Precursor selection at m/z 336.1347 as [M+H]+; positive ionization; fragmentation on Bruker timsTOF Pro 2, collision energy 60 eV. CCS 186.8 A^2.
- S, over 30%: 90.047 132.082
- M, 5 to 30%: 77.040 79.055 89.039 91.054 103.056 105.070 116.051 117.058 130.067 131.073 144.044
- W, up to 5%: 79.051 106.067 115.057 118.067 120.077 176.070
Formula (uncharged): C19H17N3O3
Key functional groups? amide; carbamate; benzene ring; indole
Give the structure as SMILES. O=C(NCc1ccc(N2CCOC2=O)cc1)c1cc2ccccc2[nH]1
